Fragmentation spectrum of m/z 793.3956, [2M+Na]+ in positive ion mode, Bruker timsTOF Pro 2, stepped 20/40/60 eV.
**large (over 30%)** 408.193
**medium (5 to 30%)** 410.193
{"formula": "C18H31N3O4S"}
